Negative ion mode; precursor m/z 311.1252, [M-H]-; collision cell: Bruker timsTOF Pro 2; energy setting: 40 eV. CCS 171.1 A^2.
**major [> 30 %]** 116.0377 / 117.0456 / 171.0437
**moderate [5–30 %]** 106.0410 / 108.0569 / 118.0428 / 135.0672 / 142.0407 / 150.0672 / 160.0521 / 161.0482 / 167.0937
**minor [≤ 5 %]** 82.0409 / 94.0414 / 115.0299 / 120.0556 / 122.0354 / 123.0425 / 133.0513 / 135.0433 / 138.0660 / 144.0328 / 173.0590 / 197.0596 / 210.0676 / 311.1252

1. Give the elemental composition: C15H16N6O2
2. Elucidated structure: COC1CC(c2ncn[nH]2)N(C(=O)c2ccc3cc[nH]c3n2)C1
3. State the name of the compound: 5-[(2S,4R)-4-methoxy-1-{1H-pyrrolo[2,3-b]pyridine-6-carbonyl}pyrrolidin-2-yl]-1H-1,2,4-triazole
